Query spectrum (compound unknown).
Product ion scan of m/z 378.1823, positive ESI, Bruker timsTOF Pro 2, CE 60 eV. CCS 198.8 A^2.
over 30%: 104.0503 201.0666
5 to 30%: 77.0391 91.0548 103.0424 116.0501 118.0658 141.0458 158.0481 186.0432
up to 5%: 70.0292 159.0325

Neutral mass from [M+H]+: 378.1823 - 1.0073 = 377.1750 Da.
10 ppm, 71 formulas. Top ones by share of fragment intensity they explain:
C19H24FN3O4 -0.2 ppm, 100%
C13H25FN7O3P +2.6 ppm, 100%
C22H23N3O3 +2.9 ppm, 100%
C17H24ClN7O +5.1 ppm, 100%
Candidate C22H23N3O3 preferred (+2.9 ppm, RDBE 13); candidates such as C19H24FN3O4 achieve the same coverage only with more heteroatom kinds.
Peak-by-peak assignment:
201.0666 C11H9N2O2+, loss of C11H15NO
186.0432 C10H6N2O2+, loss of C12H18NO
158.0481 C9H6N2O+, loss of C13H18NO2
141.0458 C9H5N2+, loss of C13H19NO3
118.0658 C8H8N+, loss of C14H16N2O3
91.0548 C7H7+, loss of C15H17N3O3; benzyl/tropylium
77.0391 C6H5+, loss of C16H19N3O3; phenyl
Rough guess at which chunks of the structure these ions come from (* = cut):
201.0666 *C(=O)c1nn(-c2ccccc2)cc1OC
186.0432 *Oc1cn(-c2ccccc2)nc1C(*)=O
158.0481 *Oc1cn(-c2ccccc2)nc1*
141.0458 *c1cn(-c2ccccc2)nc1*
Taken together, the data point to c1c(OC)c(C(=O)N2CCC(c3ccc(O)cc3)CC2)nn1-c1ccccc1 (C22H23N3O3).
